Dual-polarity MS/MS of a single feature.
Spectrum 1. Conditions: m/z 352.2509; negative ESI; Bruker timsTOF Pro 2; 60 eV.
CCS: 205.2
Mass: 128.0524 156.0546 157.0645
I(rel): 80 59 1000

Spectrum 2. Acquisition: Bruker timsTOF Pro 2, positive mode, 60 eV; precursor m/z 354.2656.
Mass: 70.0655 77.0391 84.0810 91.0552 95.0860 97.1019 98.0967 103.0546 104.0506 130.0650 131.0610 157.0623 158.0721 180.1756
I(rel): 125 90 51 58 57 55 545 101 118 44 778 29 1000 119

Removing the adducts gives 353.2582 from 352.2509 as [M-H]-, 353.2583 from 354.2656 as [M+H]+.
Candidate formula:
C21H31N5
Product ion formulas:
from the [M-H]- precursor, 157.0645 C9H7N3-
Which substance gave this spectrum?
1-(cyclohexylmethyl)-N-[phenyl(4H-1,2,4-triazol-3-yl)methyl]piperidin-4-amine
Inferred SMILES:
c1ccc(C(NC2CCN(CC3CCCCC3)CC2)c2nnc[nH]2)cc1
